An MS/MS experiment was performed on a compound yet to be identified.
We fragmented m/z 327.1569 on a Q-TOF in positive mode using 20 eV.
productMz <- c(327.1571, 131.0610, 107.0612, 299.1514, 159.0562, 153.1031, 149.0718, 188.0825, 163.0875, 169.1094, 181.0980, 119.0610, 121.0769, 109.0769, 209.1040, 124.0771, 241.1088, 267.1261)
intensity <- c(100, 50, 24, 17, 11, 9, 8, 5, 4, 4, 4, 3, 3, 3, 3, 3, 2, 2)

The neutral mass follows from [M+H]+ as 327.1569 - 1.0073 = 326.1496 Da.
Within 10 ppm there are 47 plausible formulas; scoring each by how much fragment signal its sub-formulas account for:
C16H18N6O2 +1.5 ppm, 100%
C13H19FN6O3 -2.0 ppm, 99%
C16H26N2OS2 +3.0 ppm, 87%
C11H19ClN10 +4.2 ppm, 96%
C15H22N2O6 +5.6 ppm, 87%
Fragments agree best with C16H18N6O2, which has 11 rings plus double bonds and a +1.5 ppm error.
Peak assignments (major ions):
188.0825 C10H10N3O+, loss of C6H9N3O
169.1094 C7H13N4O+, loss of C9H6N2O
159.0562 C9H7N2O+, loss of C7H12N4O
131.0610 C8H7N2+, loss of C8H12N4O2
119.0610 C7H7N2+, loss of C9H12N4O2
107.0612 C6H7N2+, loss of C10H12N4O2
Product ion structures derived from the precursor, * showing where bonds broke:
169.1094 *N1CC(OC)C(c2c[nH]nn2)C1
159.0562 *C(=O)Cn1cc2ccccc2n1
131.0610 *Cn1cc2ccccc2n1
119.0610 *n1cc2ccccc2n1
Answer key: 2-(2H-indazol-2-yl)-1-[(3S,4S)-3-methoxy-4-(1H-1,2,3-triazol-4-yl)pyrrolidin-1-yl]ethan-1-one (C16H18N6O2); SMILES COC1CN(C(=O)Cn2cc3ccccc3n2)CC1c1c[nH]nn1
